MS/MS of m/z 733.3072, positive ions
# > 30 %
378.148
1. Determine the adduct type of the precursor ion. [2M+Na]+
2. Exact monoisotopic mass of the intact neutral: 355.1584
3. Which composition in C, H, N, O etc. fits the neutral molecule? C21H22FNO3
4. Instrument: Bruker timsTOF Pro 2
5. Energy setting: 20 eV
6. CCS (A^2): 258.7
